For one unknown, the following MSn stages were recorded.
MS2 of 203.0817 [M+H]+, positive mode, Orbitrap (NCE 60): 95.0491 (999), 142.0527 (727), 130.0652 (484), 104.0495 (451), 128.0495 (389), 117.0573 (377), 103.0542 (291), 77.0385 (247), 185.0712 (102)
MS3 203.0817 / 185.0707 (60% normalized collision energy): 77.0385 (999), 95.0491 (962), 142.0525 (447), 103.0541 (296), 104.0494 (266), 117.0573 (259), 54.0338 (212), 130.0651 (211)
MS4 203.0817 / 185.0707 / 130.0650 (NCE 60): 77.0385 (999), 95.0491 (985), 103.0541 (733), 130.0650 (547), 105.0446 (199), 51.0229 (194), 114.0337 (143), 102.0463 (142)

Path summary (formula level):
C11H11N2O2+, minus H2O gives C11H9N2O+, minus C2HNO gives C9H8N+
Determine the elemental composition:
C11H10N2O2
Assigned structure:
Cc1cn(-c2ccccc2)nc1C(=O)O
